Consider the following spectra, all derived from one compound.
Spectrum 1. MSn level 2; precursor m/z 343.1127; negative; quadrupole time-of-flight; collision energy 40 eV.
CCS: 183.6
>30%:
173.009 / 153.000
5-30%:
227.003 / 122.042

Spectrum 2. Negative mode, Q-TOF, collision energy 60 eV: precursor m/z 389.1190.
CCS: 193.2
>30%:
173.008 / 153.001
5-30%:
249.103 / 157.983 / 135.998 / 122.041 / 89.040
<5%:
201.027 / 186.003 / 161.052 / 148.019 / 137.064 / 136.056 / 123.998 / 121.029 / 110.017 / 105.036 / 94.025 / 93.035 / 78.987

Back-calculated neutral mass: 344.1200 from 343.1127 as [M-H]-; 344.1208 from 389.1190 as [M+HCOO]-.
formula	C15H21FN2O4S
fragments	from the [M+HCOO]- precursor, 173.008 C7H6FO2S-, 153.001 C7H5O2S-, 136.056 C8H7FN-, 135.998 C7H4OS-, 78.987 CH3O2S-
smiles	C(C)(NC(=O)NC1CCOCC1)c1ccc(S(C)(=O)=O)c(F)c1
name	1-[1-(3-fluoro-4-methanesulfonylphenyl)ethyl]-3-(oxan-4-yl)urea
